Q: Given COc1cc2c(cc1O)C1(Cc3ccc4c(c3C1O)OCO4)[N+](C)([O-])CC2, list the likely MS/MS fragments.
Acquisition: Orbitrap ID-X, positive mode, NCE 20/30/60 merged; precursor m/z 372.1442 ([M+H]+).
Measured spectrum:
m/z	Int.
137.0596	25
147.0439	16
189.0700	13
205.0649	25
234.0677	28
235.0755	15
249.0911	26
262.0626	13
267.0656	12
277.0860	44
283.0966	15
295.0968	38
307.0967	34
311.0917	13
321.0997	16
325.1072	38
336.1231	18
337.1308	33
354.1337	57
372.1444	100
